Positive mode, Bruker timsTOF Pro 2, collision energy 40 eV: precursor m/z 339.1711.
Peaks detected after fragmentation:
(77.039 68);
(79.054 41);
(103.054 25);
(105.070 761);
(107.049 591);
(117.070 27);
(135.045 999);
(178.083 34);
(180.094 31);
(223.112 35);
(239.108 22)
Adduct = [M+H]+
Formula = C20H22N2O3
Groups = carboxylic acid; lactam; secondary amine; benzene ring
Smiles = Cc1ccc(CN2CCC(NCc3ccc(C(=O)O)cc3)C2=O)cc1
